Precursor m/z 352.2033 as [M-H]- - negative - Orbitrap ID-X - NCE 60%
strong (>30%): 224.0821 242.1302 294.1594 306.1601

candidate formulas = C21H27N3O2 (+0.7 ppm), C14H27N9S (-1.2 ppm), C11H25F2N9O2 (+1.8 ppm); 15 CHNOPSFCl formulas within 5 ppm
formula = C21H27N3O2
smiles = Cc1cc(N2CCOCC2)nc2ccc(NC(=O)C3CCCCC3)cc12
